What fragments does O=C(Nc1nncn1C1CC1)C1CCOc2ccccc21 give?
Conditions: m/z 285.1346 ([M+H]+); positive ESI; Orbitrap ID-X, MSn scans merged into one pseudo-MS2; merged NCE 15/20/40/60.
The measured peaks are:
FAINT [up to 5%]: 79.054,85.051,103.054
MODERATE [5 to 30%]: 41.039,133.065
INTENSE [over 30%]: 105.070,125.082,285.135
